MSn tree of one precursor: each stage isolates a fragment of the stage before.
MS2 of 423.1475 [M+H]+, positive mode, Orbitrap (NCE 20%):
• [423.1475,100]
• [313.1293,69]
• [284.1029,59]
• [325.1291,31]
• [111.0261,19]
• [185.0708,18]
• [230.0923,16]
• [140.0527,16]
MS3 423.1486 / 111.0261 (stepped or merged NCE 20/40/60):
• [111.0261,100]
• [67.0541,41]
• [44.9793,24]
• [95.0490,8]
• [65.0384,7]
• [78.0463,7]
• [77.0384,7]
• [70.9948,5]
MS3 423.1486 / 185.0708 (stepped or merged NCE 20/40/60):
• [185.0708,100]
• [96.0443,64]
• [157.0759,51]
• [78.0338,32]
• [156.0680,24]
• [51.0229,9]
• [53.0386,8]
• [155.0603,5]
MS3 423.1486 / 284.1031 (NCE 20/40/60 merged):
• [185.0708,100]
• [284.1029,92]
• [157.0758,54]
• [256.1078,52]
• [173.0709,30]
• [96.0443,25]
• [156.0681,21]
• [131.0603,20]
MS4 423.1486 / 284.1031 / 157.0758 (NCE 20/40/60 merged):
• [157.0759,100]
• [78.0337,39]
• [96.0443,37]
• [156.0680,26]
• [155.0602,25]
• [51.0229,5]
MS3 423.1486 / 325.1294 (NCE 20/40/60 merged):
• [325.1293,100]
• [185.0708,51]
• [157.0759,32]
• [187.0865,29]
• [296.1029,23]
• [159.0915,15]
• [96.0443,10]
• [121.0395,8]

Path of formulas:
C22H23N4O3S+, minus C16H16N4O3 gives C6H7S+
C22H23N4O3S+, minus C11H14N2O2S gives C11H9N2O+
C22H23N4O3S+, minus C7H9NS gives C15H14N3O3+, minus C5H5NO3 gives C10H9N2+
C22H23N4O3S+, minus C5H6S gives C17H17N4O3+
Composition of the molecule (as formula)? C22H22N4O3S
What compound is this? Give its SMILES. O=C1CC(C(=O)N2CCc3nc4ccccn4c(=O)c3C2)CN1CCc1cccs1
